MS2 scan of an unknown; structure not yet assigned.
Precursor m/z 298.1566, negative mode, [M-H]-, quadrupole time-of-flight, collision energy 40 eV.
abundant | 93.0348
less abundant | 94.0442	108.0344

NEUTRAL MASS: 299.1634
PRECURSOR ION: C17H20N3O2-
FRAGMENTS: 108.0344 C5H4N2O-; 94.0442 C6H6O-; 93.0348 C6H5O-
FORMULA: C17H21N3O2
RDBE: 9
GROUPS: amide; benzene ring; piperidine; pyrazole
SMILES: Cc1cc(C(=O)N2CCC(COc3ccccc3)CC2)[nH]n1
